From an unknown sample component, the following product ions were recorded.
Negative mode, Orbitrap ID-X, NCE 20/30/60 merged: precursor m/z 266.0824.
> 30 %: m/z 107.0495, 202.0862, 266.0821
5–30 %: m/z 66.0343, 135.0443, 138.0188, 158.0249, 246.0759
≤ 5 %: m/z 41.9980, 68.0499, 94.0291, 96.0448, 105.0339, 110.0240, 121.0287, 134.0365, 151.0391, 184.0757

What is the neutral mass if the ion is [M-H]-? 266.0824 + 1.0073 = 267.0897 Da.
Of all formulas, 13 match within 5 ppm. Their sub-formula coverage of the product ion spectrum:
C7H15FN5O3P +0.1 ppm, 96%
C16H13NO3 +0.5 ppm, 89%
C13H14FNO4 -3.8 ppm, 100%
Chosen: C13H14FNO4. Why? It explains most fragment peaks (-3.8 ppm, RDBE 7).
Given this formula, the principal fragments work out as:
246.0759 C13H12NO4-, loss of hydrogen fluoride (FH)
202.0862 C12H12NO2-, loss of CHFO2
138.0188 C6H4NO3-, loss of C7H9FO
135.0443 C8H7O2-, loss of C5H6FNO2
134.0365 C8H6O2-, loss of C5H7FNO2
107.0495 C7H7O-, loss of C6H6FNO3
68.0499 C4H6N-, loss of C9H7FO4
66.0343 C4H4N-, loss of C9H9FO4
Confirmed: C1C(F)CC(C(=O)O)N1C(=O)OCc1ccccc1 (C13H14FNO4).
